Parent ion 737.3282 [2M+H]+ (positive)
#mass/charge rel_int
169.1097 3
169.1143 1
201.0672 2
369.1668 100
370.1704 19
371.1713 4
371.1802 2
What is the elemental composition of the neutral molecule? C18H20N6O3
Annotated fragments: 369.1668 C18H21N6O3+; 169.1097 C7H13N4O+
List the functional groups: amide, methoxy, benzene ring, piperidine, pyrazole
Any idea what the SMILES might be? COc1cccc(-c2cc(C(=O)N3CCCC(c4nc(=O)[nH][nH]4)C3)[nH]n2)c1
Instrument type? Bruker timsTOF Pro 2
Energy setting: 40 eV
Collision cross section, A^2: 263.0
